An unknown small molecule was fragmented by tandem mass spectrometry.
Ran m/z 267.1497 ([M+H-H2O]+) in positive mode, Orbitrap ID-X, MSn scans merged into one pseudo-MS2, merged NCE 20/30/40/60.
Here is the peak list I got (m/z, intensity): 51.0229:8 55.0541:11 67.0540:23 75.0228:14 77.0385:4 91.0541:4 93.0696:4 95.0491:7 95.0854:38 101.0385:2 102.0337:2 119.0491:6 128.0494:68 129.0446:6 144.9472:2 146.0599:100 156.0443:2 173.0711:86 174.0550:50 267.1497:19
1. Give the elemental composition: C17H20N2O2
2. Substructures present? amide; alcohol; benzene ring; pyridine
3. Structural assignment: O=C(NCC1(O)CCCCC1)c1ccc2ccccc2n1
